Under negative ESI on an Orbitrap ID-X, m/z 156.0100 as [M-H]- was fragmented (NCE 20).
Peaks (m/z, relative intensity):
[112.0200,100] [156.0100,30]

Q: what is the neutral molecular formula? C6H4FNO3. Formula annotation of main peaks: 112.0200 C5H3FNO-. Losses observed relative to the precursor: CO2 (carbon dioxide) to 112.0200. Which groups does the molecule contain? carboxylic acid; pyridine; aryl fluoride. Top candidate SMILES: O=C(O)c1cc(F)c[nH]c1=O. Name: 5-FLUORO-2-HYDROXYNICOTINIC ACID.
